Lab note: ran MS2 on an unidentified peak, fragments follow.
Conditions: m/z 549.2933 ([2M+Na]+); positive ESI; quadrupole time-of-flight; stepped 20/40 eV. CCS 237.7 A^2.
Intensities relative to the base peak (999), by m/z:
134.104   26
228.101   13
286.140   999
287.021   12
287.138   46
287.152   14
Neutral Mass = 263.1521
Precursor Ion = C30H42N2NaO6+
Formula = C15H21NO3
Rdbe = 6
Groups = amide, alcohol, methoxy, benzene ring, piperidine
Smiles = COc1ccc(C(=O)N2CCCCC2C(C)O)cc1
